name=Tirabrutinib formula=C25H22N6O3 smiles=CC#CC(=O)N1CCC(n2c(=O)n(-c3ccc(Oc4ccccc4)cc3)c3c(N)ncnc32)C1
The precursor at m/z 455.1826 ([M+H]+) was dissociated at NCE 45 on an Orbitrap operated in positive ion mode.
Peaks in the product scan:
- 320.1138, 999 = C17H14N5O2+
- 136.0756, 694 = C8H10NO+
- 70.0650, 320 = C4H8N+
- 67.0177, 263 = C4H3O+
- 227.0800, 141
- 150.0409, 115 = C5H4N5O+
- 372.1447, 49 = C21H18N5O2+
- 69.0333, 39 = C4H5O+
- 389.1714, 38 = C21H21N6O2+
- 226.0725, 37 = C11H8N5O+
- 96.0442, 25 = C5H6NO+
- 360.1447, 25 = C20H18N5O2+
- 68.0493, 23 = C4H6N+
- 390.1554, 22
